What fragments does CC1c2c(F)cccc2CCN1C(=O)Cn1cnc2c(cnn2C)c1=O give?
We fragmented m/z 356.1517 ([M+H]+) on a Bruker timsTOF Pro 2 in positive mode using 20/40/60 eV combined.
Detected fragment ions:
**s [above 30% of base peak]** 133.0514 163.0621 191.0569 356.1524
**m [5-30%]** 134.0356 149.0763 164.0872 166.1029
**w [below 5%]** 108.0562 109.0449 135.0624 136.0508 147.0604 150.0731 178.1024
